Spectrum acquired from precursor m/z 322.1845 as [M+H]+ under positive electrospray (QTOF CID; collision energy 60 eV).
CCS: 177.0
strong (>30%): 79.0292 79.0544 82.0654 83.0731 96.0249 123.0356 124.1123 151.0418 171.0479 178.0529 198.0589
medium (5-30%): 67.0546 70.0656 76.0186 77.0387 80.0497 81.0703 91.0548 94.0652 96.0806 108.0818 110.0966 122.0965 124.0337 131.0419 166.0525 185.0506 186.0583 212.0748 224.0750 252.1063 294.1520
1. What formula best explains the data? C16H21F2N5
2. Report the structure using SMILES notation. FC(F)c1nnc2ccc(N3CCCCC3CC3CCC3)nn12
